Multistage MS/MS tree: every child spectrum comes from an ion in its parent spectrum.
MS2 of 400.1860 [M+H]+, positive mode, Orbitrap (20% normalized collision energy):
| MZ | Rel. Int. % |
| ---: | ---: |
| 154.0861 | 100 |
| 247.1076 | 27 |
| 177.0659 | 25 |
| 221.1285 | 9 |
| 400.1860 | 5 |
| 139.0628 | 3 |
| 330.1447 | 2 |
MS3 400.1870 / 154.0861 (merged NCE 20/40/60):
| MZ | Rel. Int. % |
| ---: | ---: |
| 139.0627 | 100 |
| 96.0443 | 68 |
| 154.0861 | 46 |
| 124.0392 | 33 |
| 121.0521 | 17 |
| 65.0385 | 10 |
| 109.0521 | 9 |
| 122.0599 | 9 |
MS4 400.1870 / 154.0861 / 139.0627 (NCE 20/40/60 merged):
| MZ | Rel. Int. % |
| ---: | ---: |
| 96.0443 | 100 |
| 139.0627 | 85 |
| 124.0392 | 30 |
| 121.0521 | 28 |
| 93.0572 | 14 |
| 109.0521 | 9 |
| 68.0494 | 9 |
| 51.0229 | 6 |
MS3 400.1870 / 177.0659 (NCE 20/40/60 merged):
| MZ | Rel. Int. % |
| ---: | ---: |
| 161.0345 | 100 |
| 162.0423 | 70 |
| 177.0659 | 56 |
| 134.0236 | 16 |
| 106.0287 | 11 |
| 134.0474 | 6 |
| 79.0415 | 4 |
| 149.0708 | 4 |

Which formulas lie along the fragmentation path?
C21H26N3O5+, minus C13H14N2O3 gives C8H12NO2+, minus CH3 gives C7H9NO2+
C21H26N3O5+, minus C12H17NO3 gives C9H9N2O2+
Molecular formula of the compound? C21H25N3O5
Any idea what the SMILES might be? COc1cccc(NC(=O)Nc2ccc3c(c2)N(C)C(=O)C(C)(C)CO3)c1OC
